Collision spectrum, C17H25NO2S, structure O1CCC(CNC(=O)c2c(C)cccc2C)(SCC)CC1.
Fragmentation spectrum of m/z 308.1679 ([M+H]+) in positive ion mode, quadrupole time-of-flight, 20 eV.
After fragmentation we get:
>30% | 133.0653 [C9H9O+]
5-30% | 97.0651 [C6H9O+]	159.0841 [C8H15OS+]	246.1492 [C15H20NO2+]
<5% | 105.0700 [C8H9+]	216.1381 [C14H18NO+]
CCS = 173.6
